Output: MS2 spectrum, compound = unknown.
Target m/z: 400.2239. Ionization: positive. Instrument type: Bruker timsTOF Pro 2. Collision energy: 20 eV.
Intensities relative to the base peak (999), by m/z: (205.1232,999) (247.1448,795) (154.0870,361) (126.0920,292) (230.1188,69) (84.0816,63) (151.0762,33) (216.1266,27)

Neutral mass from [M+H]+: 400.2239 - 1.0073 = 399.2166 Da.
Of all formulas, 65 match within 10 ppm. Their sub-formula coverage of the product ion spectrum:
C15H29N9O2S +0.3 ppm, 100%
C22H29N3O4 +2.0 ppm, 100%
C20H26FN7O -4.2 ppm, 100%
C16H30N7O3P +4.6 ppm, 100%
C15H26FN9O3 +5.9 ppm, 100%
Candidate C22H29N3O4 preferred (+2.0 ppm, RDBE 10); candidates such as C15H29N9O2S achieve the same coverage only with more heteroatom kinds.
Assigned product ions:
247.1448 C14H19N2O2+, loss of C8H11NO2
205.1232 C13H17O2+, loss of C9H13N3O2
151.0762 C9H11O2+, loss of C13H19N3O2
126.0920 C7H12NO+, loss of C15H18N2O3
84.0816 C5H10N+, loss of C17H20N2O4; tetrahydropyridinium (piperidine type)
Explained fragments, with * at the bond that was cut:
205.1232 *C1(c2ccc(OC)c(OC)c2)CCCC1
126.0920 *C1CCCCN1C(C)=O
84.0816 *C1CCCCN1*
Output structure COc1ccc(C2(c3noc(C4CCCCN4C(C)=O)n3)CCCC2)cc1OC, formula C22H29N3O4.
